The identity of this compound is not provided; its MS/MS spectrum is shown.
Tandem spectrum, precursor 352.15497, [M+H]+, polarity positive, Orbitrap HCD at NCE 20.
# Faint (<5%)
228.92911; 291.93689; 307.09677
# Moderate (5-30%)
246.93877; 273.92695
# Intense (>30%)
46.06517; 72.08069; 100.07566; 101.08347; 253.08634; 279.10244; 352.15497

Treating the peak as [M+H]+ leaves a neutral of 352.15497 - 1.0073 = 351.1477 Da.
Tolerance 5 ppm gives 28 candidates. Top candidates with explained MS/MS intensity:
C14H21N7O2S -0.1 ppm, 92%
C15H27Cl2N3O2 -1.0 ppm, 92%
C21H21NO4 +1.8 ppm, 92%
Candidate C21H21NO4 preferred (+1.8 ppm, RDBE 12); candidates such as C14H21N7O2S achieve the same coverage only with more heteroatom kinds.
Observed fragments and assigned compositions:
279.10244 C18H15O3+, loss of C3H7NO
253.08634 C16H13O3+, loss of C5H9NO
101.08347 C5H11NO+, loss of C16H11O3
100.07566 C5H10NO+, loss of C16H12O3
72.08069 C4H10N+, loss of C17H12O4
Here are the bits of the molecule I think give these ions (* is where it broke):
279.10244 *C(C)Oc1ccc2c(-c3ccccc3C)cc(=O)oc2c1
253.08634 *Oc1ccc2c(-c3ccccc3C)cc(=O)oc2c1
101.08347 *C(C)C(=O)N(C)C
100.07566 *C(C)C(=O)N(C)C
Answer: IMT1; C21H21NO4; CN(C)C(=O)C(C)Oc1ccc2c(-c3ccccc3C)cc(=O)oc2c1
